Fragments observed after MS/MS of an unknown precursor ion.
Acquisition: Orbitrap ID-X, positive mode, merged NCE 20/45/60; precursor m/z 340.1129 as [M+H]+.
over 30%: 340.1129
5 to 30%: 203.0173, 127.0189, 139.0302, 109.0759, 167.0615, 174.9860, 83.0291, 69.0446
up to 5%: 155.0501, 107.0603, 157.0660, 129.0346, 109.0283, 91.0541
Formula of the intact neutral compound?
C15H18FN3O3S
Top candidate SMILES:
CCOc1ccc(S(=O)(=O)N2CC(Cn3ccnc3)C2)cc1F
